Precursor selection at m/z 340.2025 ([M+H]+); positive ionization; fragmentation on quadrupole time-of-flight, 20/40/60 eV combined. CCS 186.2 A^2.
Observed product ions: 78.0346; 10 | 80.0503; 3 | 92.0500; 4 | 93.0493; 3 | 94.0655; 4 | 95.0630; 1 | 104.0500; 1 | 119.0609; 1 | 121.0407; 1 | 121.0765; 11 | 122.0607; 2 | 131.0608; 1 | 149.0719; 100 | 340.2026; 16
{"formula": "C20H25N3O2", "smiles": "CN(C)c1ncccc1C(=O)N1CCC(OCc2ccccc2)CC1"}
